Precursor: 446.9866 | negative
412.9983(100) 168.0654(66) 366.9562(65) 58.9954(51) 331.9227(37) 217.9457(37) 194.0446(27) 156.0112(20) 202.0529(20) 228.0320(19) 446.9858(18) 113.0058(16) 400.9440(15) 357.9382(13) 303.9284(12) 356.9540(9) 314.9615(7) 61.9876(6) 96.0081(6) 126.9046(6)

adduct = [M-H]-
neutral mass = 447.9954
formula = C15H17IN2O4S
precursor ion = C15H16IN2O4S-
fragments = 228.0320 C9H10NO4S-; 217.9457 C6H5IN-; 202.0529 C8H12NO3S-; 156.0112 C6H6NO2S-; 58.9954 C2H3S-
groups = ester, imide, primary amine, thioether, benzene ring
smiles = CCOC(=O)C(N)CSC1CC(=O)N(c2ccc(I)cc2)C1=O
instrument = Orbitrap ID-X
collision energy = NCE 15
